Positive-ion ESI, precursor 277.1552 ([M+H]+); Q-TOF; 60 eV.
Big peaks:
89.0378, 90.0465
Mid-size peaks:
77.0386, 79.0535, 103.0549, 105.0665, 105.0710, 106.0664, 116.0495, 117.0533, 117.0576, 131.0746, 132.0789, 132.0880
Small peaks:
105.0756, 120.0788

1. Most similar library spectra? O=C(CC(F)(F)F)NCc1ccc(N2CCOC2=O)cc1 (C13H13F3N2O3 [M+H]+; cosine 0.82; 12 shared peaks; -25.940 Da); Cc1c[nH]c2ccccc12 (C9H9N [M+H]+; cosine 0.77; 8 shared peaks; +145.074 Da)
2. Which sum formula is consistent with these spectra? C15H20N2O3
3. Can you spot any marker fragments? 77.0386 = phenyl
4. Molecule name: 2-methyl-N-{[4-(2-oxo-1,3-oxazolidin-3-yl)phenyl]methyl}butanamide
5. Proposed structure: CCC(C)C(=O)NCc1ccc(N2CCOC2=O)cc1
